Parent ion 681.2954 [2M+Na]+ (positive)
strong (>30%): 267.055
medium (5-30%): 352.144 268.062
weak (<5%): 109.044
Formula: C18H20FN3O2
Precursor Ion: C36H40F2N6NaO4+
Smiles: O=C(NCC1CCC1)Nc1cccn(Cc2ccc(F)cc2)c1=O
Instrument: Bruker timsTOF Pro 2
Collision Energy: 60 eV
Ccs: 250.6
